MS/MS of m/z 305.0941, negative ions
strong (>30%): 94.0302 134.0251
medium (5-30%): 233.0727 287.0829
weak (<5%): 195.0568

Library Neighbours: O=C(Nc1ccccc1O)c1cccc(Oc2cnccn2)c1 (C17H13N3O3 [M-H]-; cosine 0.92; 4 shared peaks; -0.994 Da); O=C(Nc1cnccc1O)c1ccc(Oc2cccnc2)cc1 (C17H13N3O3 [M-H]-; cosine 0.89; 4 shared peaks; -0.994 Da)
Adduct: [M-H]-
Formula: C18H14N2O3
Precursor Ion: C18H13N2O3-
Fragments: 287.0829 C18H11N2O2-, 134.0251 C7H4NO2-, 94.0302 C5H4NO-
Smiles: O=C(Nc1ccccc1O)c1cccc(Oc2ccncc2)c1
Instrument: Bruker timsTOF Pro 2
Collision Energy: 40 eV
